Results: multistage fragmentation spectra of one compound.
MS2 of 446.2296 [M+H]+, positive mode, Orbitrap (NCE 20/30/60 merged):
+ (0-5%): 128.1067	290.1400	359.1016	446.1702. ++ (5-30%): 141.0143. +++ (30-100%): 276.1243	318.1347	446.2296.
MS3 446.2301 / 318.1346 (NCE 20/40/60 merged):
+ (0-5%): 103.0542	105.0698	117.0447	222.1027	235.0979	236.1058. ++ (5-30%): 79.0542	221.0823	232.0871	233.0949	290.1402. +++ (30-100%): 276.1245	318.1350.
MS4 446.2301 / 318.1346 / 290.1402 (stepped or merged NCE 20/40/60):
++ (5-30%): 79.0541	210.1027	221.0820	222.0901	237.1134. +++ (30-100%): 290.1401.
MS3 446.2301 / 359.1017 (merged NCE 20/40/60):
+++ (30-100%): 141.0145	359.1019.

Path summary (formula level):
C24H28N7O2+, minus C6H12N2O gives C18H16N5O+, minus CO gives C17H16N5+
- Empirical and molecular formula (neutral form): C24H27N7O2
- Give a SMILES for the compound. Cc1ccc(C)c(-c2cc3c4nnc(CCC(=O)N5CCC(C(N)=O)CC5)n4ccn3n2)c1
